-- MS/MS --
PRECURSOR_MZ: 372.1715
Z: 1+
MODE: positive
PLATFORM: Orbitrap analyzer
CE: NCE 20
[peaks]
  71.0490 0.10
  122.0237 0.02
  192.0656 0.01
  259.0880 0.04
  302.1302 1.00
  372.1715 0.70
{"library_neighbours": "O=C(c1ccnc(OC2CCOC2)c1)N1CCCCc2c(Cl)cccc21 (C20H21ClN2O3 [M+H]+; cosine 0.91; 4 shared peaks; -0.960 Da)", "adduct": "[M+H]+", "formula": "C20H22FN3O3", "precursor_ion": "C20H23FN3O3+", "groups": "amide, aniline nitrogen, benzene ring, pyridine, piperazine, aryl fluoride", "smiles": "O=C(c1ccnc(OC2CCOC2)c1)N1CCN(c2ccc(F)cc2)CC1"}
